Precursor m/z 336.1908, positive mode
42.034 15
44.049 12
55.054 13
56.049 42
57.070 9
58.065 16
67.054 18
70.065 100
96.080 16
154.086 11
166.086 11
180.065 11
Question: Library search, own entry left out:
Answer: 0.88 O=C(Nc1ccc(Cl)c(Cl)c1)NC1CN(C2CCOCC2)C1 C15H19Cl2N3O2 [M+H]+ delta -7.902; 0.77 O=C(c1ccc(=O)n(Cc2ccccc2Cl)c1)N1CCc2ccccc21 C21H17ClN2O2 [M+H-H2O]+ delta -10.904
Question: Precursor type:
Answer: [M+H]+
Question: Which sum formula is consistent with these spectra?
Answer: C17H25N3O4
Question: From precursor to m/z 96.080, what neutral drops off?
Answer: C11H16N2O4
Question: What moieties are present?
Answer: methoxy, tertiary amine, urea, benzene ring
Question: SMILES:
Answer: COc1cc(NC(=O)NC2CN(C3CCOCC3)C2)cc(OC)c1
Question: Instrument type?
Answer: Orbitrap ID-X
Question: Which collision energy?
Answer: 60% (normalized)
